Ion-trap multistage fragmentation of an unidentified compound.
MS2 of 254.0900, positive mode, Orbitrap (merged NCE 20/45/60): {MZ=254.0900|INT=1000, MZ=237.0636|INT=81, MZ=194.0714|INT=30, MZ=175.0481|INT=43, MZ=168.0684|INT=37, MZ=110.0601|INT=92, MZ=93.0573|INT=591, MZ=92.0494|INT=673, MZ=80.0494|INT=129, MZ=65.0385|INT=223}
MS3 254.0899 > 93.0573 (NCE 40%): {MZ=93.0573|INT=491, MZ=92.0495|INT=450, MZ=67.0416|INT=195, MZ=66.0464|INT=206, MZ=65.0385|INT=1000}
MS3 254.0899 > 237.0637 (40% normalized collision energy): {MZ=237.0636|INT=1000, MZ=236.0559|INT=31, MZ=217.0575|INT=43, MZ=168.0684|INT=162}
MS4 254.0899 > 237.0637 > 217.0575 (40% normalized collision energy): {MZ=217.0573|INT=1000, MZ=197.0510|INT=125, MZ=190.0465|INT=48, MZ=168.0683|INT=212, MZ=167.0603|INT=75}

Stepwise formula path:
C12H11F3N3+ -(C6H4F3N2)-> C6H7N+
C12H11F3N3+ -(H3N)-> C12H8F3N2+ -(FH)-> C12H7F2N2+
Adduct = [M+H]+
Formula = C12H10F3N3
Smiles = FC(F)(F)c1ccnc(NCc2cccnc2)c1
